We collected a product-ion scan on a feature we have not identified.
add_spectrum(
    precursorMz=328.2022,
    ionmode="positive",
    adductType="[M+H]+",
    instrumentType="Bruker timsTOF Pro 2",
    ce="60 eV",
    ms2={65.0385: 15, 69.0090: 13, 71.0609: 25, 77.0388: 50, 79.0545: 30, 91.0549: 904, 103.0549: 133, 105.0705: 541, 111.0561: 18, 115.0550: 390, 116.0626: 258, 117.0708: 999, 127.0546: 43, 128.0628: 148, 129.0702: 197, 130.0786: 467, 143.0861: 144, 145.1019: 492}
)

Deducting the [M+H]+ adduct from the precursor gives 328.2022 - 1.0073 = 327.1949 Da.
Accurate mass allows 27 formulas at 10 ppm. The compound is C19H25N3O2 (+0.8 ppm, 9 rings plus double bonds).
Here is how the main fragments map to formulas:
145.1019 C11H13+, loss of C8H13N3O2
130.0786 C10H10+, loss of C9H16N3O2
129.0702 C10H9+, loss of C9H17N3O2
128.0628 C10H8+, loss of C9H18N3O2
117.0708 C9H9+, loss of C10H17N3O2
116.0626 C9H8+, loss of C10H18N3O2
115.0550 C9H7+, loss of C10H19N3O2
105.0705 C8H9+, loss of C11H17N3O2
91.0549 C7H7+, loss of C12H19N3O2; benzyl/tropylium
Match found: C19H25N3O2 / c1(CC)noc(CCCC(=O)NC2CCCCc3ccccc32)n1
